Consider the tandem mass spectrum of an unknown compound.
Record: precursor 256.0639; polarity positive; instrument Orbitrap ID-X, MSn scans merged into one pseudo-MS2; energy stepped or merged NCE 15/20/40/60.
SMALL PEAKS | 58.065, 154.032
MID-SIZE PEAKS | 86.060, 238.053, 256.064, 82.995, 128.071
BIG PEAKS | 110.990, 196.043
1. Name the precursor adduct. [M+H]+
2. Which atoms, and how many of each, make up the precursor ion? C11H14NO4S+
3. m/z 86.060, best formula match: C4H8NO+
4. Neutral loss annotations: H2O (water) to 238.053; C2H4O2 (acetic acid) to 196.043
5. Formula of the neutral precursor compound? C11H13NO4S
6. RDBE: 6
7. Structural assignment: O=C(O)CC1COCCN1C(=O)c1cccs1
